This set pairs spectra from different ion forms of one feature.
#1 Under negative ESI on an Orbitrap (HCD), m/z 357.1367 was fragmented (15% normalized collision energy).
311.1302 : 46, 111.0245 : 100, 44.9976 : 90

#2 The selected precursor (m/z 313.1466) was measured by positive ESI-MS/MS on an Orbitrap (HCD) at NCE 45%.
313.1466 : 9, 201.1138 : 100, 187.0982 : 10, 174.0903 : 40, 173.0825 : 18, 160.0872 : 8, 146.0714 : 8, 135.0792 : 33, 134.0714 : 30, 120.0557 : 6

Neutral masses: 312.1385 from 357.1367 as [M+HCOO]-; 312.1393 from 313.1466 as [M+H]+.
formula	C17H17FN4O
fragments	from the [M+HCOO]- precursor, 311.1302 C17H16FN4O-
smiles	Fc1ccc(OCCNc2nccn3nc(C4CC4)cc23)cc1
name	2-cyclopropyl-N-[2-(4-fluorophenoxy)ethyl]pyrazolo[1,5-a]pyrazin-4-amine
